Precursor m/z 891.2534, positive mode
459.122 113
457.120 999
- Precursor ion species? [2M+Na]+
- what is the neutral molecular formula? C21H23FN2O5S
- Which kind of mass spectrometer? Bruker timsTOF Pro 2
- Collision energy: 20/40/60 eV combined
- CCS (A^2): 287.0
